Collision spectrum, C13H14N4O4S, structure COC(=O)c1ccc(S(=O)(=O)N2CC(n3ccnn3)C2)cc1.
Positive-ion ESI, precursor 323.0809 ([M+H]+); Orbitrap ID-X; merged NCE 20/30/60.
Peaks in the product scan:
<MZ>103.018 120.020 135.044 153.054 163.050 199.006 254.048 323.081</MZ>
<y>21 7 26 27 100 86 27 10</y>
